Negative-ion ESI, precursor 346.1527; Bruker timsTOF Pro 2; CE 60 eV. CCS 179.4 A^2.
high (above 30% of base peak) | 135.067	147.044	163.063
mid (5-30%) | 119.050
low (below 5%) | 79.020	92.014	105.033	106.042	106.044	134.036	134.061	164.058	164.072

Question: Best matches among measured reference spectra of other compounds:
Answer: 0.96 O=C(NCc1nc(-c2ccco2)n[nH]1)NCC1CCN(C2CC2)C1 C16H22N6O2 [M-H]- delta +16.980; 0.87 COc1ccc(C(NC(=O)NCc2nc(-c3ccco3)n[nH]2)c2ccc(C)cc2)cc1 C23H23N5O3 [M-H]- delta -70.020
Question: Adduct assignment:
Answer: [M-H]-
Question: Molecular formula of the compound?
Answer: C16H21N5O4
Question: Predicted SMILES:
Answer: O=C(NCc1nc(-c2ccco2)n[nH]1)NC1CC(O)C12CCOCC2
